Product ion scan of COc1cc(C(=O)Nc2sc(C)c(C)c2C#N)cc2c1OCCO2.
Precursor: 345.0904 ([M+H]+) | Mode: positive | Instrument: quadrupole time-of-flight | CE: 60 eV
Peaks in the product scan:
strong (>30%): 107.013 109.029 137.024 165.055 193.050
medium (5-30%): 65.039 77.039 79.018 79.055 81.034 94.006 95.050 109.065 136.052 151.033 152.046
Ion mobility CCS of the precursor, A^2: 182.4
